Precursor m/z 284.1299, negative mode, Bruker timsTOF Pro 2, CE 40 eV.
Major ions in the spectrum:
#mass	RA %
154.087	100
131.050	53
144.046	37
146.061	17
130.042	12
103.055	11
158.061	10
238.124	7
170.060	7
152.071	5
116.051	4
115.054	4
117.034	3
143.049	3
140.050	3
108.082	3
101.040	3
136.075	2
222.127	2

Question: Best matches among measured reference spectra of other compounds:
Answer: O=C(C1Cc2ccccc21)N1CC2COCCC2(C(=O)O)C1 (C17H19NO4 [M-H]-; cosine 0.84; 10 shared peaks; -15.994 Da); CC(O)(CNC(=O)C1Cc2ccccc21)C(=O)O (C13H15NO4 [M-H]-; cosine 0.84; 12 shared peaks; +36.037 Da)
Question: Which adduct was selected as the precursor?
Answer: [M-H]-
Question: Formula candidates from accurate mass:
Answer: C10H25ClN3O2P (-0.4 ppm), C17H19NO3 (+2.4 ppm), C15H21F2NS (+3.2 ppm), C15H16FN5 (-6.3 ppm); 23 CHNOPSFCl formulas within 10 ppm
Question: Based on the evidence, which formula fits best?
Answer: C17H19NO3
Question: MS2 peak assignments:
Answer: 154.087 C8H12NO2-, 146.061 C9H8NO-, 144.046 C9H6NO-, 131.050 C9H7O-, 130.042 C9H6O-
Question: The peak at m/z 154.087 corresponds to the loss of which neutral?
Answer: C9H6O
Question: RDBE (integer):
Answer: 9
Question: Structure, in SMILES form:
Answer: O=C(O)C1CC12CCN(C(=O)C1Cc3ccccc31)CC2
